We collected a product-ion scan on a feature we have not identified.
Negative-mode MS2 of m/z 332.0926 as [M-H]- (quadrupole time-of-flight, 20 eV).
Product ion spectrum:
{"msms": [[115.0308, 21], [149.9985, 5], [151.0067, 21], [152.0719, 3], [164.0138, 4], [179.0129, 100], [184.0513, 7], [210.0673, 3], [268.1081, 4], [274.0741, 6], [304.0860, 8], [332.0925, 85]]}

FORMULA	C15H16ClN5O2
SMILES	CC1(C)OCC2CC21NC(=O)c1ccc(-n2cnnn2)cc1Cl
